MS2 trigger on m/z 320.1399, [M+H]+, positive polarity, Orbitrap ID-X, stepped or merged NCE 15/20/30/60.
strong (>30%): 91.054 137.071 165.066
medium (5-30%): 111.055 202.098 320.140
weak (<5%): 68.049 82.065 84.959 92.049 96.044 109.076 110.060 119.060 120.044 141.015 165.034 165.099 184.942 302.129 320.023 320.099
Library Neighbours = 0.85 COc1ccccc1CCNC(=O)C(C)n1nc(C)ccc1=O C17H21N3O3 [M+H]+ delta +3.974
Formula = C16H18FN3O3
Groups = amide, benzene ring, aryl fluoride
Smiles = Cc1ccc(=O)n(C(C)C(=O)NCCOc2ccc(F)cc2)n1
